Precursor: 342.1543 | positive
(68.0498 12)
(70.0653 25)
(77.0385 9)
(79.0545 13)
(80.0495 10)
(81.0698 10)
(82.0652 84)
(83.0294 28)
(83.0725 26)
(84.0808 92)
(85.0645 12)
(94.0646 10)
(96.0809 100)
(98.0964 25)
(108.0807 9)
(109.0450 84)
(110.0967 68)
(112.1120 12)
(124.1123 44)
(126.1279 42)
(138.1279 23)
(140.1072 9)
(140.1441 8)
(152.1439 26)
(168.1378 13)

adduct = [M+H]+
formula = C17H24FNO3S
diagnostic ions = 109.0450 = fluorobenzyl, 84.0808 = tetrahydropyridinium (piperidine type)
smiles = C1COCC(C2CCN(S(=O)(=O)c3cccc(C)c3F)CC2)C1
name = 1-(2-fluoro-3-methylbenzenesulfonyl)-4-(oxan-3-yl)piperidine
instrument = Bruker timsTOF Pro 2
collision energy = 60 eV
ccs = 177.2
